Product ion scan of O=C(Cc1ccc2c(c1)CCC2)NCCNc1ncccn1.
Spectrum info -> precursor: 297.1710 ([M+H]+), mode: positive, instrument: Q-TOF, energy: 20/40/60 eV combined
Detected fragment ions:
strong (>30%): 122.0721 131.0864 202.1233 279.1606 297.1713
medium (5-30%): 91.0549 95.0612 96.0567 115.0550 116.0628 129.0708 139.0986
weak (<5%): 79.0295 80.0499
Ion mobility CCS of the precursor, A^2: 176.6
